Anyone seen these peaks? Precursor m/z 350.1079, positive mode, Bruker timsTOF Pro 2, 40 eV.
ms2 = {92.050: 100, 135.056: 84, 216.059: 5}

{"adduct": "[M+H]+", "formula": "C17H17ClFN3O2", "fragments": "216.059 C10H12ClFNO+; 135.056 C7H7N2O+", "groups": "urea; benzene ring; pyridine; morpholine; aryl fluoride; aryl chloride", "smiles": "O=C(NCc1ccccn1)N1CCOC(c2ccc(F)c(Cl)c2)C1"}
